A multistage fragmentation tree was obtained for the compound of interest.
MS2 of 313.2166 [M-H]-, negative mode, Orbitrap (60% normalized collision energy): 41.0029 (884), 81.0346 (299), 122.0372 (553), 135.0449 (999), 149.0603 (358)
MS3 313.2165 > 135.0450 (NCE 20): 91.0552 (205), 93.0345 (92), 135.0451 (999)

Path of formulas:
C21H29O2- -(C13H22)-> C8H7O2-
{"formula": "C21H30O2", "class": "Benzenoids > Phenols > Benzenediols", "np_class": "Polyketides; Aromatic polyketides; Catechols with side chains", "smiles": "C=CCC=CCC=CCCCCCCCc1cc(O)cc(O)c1", "name": "Cardol triene"}
